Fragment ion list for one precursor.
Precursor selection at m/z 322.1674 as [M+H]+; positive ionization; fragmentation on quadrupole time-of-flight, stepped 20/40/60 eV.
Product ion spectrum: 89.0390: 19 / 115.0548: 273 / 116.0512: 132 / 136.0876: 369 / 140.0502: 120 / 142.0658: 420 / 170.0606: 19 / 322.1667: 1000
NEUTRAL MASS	321.1590
FORMULA	C18H19N5O
GROUPS	amide; nitrile; benzene ring
SMILES	Cc1nc2n(n1)CCCC2NC(=O)C1(c2cccc(C#N)c2)CC1
